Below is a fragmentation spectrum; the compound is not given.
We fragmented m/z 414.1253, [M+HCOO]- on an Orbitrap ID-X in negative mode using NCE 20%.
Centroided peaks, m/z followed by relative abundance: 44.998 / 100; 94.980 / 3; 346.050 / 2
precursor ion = C16H21FN5O5S-
formula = C15H20FN5O3S
smiles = CC(O)c1nnc(N2CCN(S(=O)(=O)c3ccc(F)cc3)CC2)n1C
